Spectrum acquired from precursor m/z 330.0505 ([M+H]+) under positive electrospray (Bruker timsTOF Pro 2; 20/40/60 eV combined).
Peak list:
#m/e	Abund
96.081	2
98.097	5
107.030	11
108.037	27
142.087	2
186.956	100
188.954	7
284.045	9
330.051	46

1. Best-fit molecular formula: C14H17BrFNO2
2. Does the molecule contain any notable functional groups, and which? carboxylic acid; tertiary amine; benzene ring; piperidine; aryl fluoride; aryl bromide
3. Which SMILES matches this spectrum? CC1CCCC(C(=O)O)N1Cc1cc(F)ccc1Br
